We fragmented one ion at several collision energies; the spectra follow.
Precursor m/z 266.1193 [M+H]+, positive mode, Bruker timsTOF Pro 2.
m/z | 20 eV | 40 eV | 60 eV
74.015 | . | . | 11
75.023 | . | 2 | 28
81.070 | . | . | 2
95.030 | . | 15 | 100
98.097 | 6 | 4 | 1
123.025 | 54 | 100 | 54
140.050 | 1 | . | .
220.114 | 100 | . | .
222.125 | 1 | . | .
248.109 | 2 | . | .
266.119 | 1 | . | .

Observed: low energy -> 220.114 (C13H15FNO+) base peak; high energy -> 95.030 (C6H4F+) base peak.
fragments	220.114 C13H15FNO+; 123.025 C7H4FO+; 95.030 C6H4F+; 75.023 C6H3+; 74.015 C6H2+
formula	C14H16FNO3
smiles	c1(F)ccccc1C(=O)NC1(C(=O)O)CCCCC1
